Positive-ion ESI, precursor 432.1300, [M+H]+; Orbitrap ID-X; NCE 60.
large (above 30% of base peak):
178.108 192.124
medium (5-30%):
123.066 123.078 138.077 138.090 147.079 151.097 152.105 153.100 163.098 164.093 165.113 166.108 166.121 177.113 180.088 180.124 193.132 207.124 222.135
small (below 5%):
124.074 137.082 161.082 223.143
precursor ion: C17H21F3N5O3S+
formula: C17H20F3N5O3S
smiles: CN(C)c1nc(N2CCOCC2)ncc1NS(=O)(=O)c1cccc(C(F)(F)F)c1
